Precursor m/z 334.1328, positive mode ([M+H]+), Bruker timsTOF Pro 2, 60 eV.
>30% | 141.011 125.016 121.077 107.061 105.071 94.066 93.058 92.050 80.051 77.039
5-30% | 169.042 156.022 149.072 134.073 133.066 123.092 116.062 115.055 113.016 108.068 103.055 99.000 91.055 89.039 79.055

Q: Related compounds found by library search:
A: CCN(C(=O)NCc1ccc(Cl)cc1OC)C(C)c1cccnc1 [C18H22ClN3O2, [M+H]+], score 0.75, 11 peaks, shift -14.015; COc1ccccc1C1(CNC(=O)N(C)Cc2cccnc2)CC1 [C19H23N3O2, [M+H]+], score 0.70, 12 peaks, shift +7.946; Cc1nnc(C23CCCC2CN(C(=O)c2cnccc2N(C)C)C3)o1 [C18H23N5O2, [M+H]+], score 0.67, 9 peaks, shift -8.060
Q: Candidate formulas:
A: C17H20ClN3O2 (+3.4 ppm), C16H20N3O3P (+3.9 ppm), C15H16FN5O3 (+5.4 ppm); 55 CHNOPSFCl formulas within 10 ppm
Q: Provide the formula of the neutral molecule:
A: C17H20ClN3O2
Q: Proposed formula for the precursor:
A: C17H21ClN3O2+
Q: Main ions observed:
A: 141.011 C7H6ClO+; 125.016 C7H6Cl+; 94.066 C6H8N+; 93.058 C6H7N+; 92.050 C6H6N+
Q: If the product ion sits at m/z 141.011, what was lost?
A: C10H15N3O
Q: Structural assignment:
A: CCOc1cc(Cl)ccc1CNC(=O)N(C)Cc1cccnc1
